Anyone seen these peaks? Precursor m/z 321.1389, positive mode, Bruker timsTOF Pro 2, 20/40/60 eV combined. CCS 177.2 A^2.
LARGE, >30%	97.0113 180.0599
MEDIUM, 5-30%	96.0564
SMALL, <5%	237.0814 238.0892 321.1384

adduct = [M+H]+
candidate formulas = C15H17F5N2 (+1.4 ppm), C20H17FN2O (-2.7 ppm), C15H20N4O2S (+2.9 ppm); 49 CHNOPSFCl formulas within 10 ppm
formula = C15H20N4O2S
fragments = 237.0814 C10H13N4OS+, 180.0599 C8H10N3S+, 97.0113 C5H5S+, 96.0564 C4H6N3+
rdbe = 8
groups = amide; thiophene; pyrazole
name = 2-methyl-N-[({1-[(thiophen-3-yl)methyl]-1H-pyrazol-5-yl}carbamoyl)methyl]butanamide
smiles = CCC(C)C(=O)NCC(=O)Nc1ccnn1Cc1ccsc1
